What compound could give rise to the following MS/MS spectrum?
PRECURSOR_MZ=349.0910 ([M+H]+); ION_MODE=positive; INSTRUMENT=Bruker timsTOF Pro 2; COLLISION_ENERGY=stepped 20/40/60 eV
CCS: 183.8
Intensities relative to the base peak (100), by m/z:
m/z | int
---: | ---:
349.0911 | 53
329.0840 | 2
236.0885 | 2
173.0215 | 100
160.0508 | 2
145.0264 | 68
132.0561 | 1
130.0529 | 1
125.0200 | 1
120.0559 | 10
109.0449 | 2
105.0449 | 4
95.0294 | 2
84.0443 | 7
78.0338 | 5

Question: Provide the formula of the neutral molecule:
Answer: C16H11F3N4O2
Question: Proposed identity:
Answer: N-{[3-(pyridin-2-yl)-1,2,4-oxadiazol-5-yl]methyl}-3-(trifluoromethyl)benzamide
Question: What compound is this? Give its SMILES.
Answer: c1ccc(C(F)(F)F)cc1C(=O)NCc1nc(-c2ccccn2)no1
